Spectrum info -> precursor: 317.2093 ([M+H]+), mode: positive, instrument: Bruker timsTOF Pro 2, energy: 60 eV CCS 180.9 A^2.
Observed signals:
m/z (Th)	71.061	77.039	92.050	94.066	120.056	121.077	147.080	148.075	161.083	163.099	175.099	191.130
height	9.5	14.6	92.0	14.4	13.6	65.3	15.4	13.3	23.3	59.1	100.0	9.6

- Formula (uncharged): C16H24N6O
- Name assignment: (1R,2R,4S)-4-[5-(dimethylamino)-4H-1,2,4-triazol-3-yl]-2-{[(6-methylpyridin-2-yl)amino]methyl}cyclopentan-1-ol
- Putative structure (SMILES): Cc1cccc(NCC2CC(c3nnc(N(C)C)[nH]3)CC2O)n1
